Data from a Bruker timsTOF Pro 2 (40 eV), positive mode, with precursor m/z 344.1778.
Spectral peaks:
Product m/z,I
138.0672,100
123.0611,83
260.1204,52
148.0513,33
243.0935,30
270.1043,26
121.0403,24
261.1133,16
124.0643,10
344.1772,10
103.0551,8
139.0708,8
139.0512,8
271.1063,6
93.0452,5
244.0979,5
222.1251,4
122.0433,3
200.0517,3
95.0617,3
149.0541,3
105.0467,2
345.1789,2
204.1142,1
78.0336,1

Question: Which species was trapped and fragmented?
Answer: [M+H]+
Question: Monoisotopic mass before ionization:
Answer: 343.1696
Question: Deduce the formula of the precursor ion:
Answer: C19H23FN3O2+
Question: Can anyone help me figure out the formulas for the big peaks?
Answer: 270.1043 C15H13FN3O+; 260.1204 C14H15FN3O+; 243.0935 C14H12FN2O+; 123.0611 C8H8F+; 93.0452 C5H5N2+
Question: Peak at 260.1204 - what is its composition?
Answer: C14H15FN3O+
Question: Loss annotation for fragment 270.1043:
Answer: C4H10O
Question: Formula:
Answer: C19H22FN3O2
Question: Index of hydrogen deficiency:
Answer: 10
Question: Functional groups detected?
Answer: amide; benzene ring; pyridine; aryl fluoride
Question: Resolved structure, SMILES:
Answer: CC(NC(=O)c1ccc(NC(=O)C(C)(C)C)nc1)c1ccc(F)cc1
